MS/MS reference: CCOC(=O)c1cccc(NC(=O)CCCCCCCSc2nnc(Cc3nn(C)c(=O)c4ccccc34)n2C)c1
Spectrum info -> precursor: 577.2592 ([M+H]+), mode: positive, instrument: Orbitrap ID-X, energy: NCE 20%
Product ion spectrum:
577.2587 100 C30H37N6O4S+
412.1805 49
288.0918 5 C13H14N5OS+
290.1756 5 C17H24NO3+
244.1353 2
